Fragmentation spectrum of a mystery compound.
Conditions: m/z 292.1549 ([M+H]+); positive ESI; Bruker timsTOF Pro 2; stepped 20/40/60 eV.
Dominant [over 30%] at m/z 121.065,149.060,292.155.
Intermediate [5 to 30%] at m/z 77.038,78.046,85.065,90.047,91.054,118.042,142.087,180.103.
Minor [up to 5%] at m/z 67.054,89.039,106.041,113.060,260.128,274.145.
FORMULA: C16H21NO4
SMILES: COC(=O)c1ccc(CN(C)C(=O)C2CCOCC2)cc1
